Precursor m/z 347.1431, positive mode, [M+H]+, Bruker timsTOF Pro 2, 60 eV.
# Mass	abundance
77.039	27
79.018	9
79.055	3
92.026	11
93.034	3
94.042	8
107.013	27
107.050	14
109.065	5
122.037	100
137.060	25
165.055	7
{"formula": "C18H22N2O3S", "fragments": "137.060 C8H9O2+, 122.037 C7H6O2+, 77.039 C6H5+", "diagnostic_ions": "77.039 = phenyl", "smiles": "COc1cc(OC)cc(C(=O)N2CCC(c3nc(C)cs3)CC2)c1"}
